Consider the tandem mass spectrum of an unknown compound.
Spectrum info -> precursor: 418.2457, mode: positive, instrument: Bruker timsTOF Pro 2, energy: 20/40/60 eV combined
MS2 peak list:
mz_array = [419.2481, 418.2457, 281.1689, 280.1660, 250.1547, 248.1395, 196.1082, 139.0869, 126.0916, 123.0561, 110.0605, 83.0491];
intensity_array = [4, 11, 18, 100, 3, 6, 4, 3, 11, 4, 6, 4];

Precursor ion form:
[M+H]+
Calc. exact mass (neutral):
417.2376
Note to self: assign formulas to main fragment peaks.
280.1660 C14H22N3O3+; 248.1395 C13H18N3O2+; 196.1082 C9H14N3O2+; 139.0869 C7H11N2O+; 126.0916 C7H12NO+; 123.0561 C6H7N2O+; 110.0605 C6H8NO+; 83.0491 C5H7O+
Single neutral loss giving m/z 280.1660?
C7H10N2O
Which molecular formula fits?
C21H31N5O4
Q: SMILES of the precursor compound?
COC1(c2nc(C3CCOCC3)no2)CCN(Cc2nc(C3CCCC3)no2)CC1
